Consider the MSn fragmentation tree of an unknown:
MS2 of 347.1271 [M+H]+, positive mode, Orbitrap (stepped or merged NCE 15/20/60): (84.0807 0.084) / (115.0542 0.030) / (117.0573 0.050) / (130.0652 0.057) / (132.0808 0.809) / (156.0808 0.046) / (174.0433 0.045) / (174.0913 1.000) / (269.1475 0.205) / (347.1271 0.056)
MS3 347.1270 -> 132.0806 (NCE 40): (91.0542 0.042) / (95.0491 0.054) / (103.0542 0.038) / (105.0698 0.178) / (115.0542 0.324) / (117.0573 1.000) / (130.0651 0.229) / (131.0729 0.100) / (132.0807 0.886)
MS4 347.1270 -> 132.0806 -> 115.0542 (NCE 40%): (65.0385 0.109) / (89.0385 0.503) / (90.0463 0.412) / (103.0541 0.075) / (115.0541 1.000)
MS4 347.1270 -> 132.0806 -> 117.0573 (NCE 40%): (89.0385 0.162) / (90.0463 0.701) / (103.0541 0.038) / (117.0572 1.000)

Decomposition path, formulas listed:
C17H20ClN4O2+ -(C8H10ClN3O2)-> C9H10N+ -(H3N)-> C9H7+
C17H20ClN4O2+ -(C8H10ClN3O2)-> C9H10N+ -(CH3)-> C8H7N+
FORMULA: C17H19ClN4O2
SMILES: CC(=O)N1CCC(NC(=O)CCn2cc(Cl)cn2)c2ccccc21
